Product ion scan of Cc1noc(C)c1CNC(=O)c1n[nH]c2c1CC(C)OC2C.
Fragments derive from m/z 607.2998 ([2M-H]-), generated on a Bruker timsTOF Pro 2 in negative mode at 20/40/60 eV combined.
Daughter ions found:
strong (>30%): 303.1459
medium (5-30%): 150.0666 194.0933
weak (<5%): 259.1215
